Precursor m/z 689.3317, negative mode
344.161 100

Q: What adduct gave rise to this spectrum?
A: [2M-H]-
Q: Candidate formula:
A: C18H23N3O4
Q: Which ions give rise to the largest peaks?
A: 344.161 C18H22N3O4-
Q: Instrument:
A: Bruker timsTOF Pro 2
Q: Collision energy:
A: 20/40/60 eV combined
Q: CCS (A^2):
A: 269.6
